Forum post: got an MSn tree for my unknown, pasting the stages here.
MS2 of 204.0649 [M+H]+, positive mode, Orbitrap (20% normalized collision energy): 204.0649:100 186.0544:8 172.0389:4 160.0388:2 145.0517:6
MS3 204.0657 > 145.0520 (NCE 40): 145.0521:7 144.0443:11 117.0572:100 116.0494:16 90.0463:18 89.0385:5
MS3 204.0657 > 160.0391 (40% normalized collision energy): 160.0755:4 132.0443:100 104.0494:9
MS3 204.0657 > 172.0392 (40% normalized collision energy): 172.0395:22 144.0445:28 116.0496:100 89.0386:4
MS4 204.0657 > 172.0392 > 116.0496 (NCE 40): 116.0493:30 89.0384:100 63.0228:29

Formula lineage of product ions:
C11H10NO3+ -(C2H3O2)-> C9H7NO+
C11H10NO3+ -(C2H4O)-> C9H6NO2+
C11H10NO3+ -(CH4O)-> C10H6NO2+ -(C2O2)-> C8H6N+
Q: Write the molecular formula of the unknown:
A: C11H9NO3
Q: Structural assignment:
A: Cn1cc(C(=O)O)c2ccccc2c1=O
Q: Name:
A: 2-methyl-1-oxo-1,2-dihydroisoquinoline-4-carboxylic acid
